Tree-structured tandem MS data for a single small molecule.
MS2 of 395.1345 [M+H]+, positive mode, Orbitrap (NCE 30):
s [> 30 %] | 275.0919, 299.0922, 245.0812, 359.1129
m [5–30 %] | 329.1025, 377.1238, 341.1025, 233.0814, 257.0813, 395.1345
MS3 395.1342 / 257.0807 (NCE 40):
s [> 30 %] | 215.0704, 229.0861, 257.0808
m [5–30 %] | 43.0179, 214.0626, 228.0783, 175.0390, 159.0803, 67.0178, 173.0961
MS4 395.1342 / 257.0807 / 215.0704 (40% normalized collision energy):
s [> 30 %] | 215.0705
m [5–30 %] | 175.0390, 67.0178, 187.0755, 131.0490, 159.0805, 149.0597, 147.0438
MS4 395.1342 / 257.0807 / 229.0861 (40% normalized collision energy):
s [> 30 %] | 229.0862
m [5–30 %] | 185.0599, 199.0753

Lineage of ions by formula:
C19H23O9+, minus C4H10O5 gives C15H13O4+, minus C2H2O gives C13H11O3+
C19H23O9+, minus C4H10O5 gives C15H13O4+, minus CO gives C14H13O3+
State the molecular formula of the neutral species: C19H22O9
What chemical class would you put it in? Organooxygen compounds / Carbohydrates and carbohydrate conjugates
Identify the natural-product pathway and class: Polyketides; Chromanes
Deduced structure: CC(=O)Cc1cc(=O)c2c(C)cc(O)c(C3OC(CO)C(O)C(O)C3O)c2o1
What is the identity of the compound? Aloeresin B
Family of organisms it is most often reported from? Asphodelaceae
